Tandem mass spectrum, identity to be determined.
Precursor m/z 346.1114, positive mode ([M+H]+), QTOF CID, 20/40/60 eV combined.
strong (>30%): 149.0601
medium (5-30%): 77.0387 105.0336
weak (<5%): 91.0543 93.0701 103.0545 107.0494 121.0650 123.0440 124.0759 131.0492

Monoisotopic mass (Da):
345.1035
Which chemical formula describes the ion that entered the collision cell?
C18H20NO4S+
What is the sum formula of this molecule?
C18H19NO4S
RDBE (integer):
10
Which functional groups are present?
amide; methoxy; thioether; benzene ring
Suggested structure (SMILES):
c1ccc(CSCC(=O)Nc2ccccc2OC)c2c1OCCO2
